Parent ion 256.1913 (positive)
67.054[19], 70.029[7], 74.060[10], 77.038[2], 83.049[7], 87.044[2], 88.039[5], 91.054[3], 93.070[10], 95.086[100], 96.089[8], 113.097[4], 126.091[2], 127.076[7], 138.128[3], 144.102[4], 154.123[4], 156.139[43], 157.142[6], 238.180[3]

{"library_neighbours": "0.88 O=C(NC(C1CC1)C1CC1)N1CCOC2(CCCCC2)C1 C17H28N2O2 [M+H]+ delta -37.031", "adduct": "[M+H]+", "neutral_mass": "255.1834", "candidate_formulas": "C14H25NO3 (+2.3 ppm), C12H22FN5 (-7.4 ppm), C7H22FN7O2 (+8.3 ppm)", "formula": "C14H25NO3", "fragments": "156.139 C9H18NO+, 95.086 C7H11+, 93.070 C7H9+, 74.060 C3H8NO+, 67.054 C5H7+", "smiles": "CCC(O)CC(=O)N1CCOC2(CCCCC2)C1", "instrument": "Bruker timsTOF Pro 2", "collision_energy": "40 eV", "ccs": "159.8"}
